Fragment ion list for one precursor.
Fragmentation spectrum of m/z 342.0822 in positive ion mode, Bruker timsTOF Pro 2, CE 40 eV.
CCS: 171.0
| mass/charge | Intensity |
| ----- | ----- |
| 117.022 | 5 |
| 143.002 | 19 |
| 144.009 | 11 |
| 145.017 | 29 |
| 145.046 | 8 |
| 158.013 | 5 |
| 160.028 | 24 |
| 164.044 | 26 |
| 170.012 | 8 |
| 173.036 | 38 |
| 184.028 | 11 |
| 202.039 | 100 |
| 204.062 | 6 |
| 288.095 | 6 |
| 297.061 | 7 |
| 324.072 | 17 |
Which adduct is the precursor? [M+H]+
Neutral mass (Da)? 341.0743
Key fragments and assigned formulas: 324.072 C15H13ClF2N3O+, 297.061 C14H12ClF2N2O+, 202.039 C7H9ClN3O2+, 184.028 C7H7ClN3O+, 164.044 C7H6N3O2+
What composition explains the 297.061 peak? C14H12ClF2N2O+
Give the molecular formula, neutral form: C15H14ClF2N3O2
Top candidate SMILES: COc1ncc(Cl)c(N2CC(O)CC2c2ccc(F)c(F)c2)n1
Molecule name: 1-(5-chloro-2-methoxypyrimidin-4-yl)-5-(3,4-difluorophenyl)pyrrolidin-3-ol
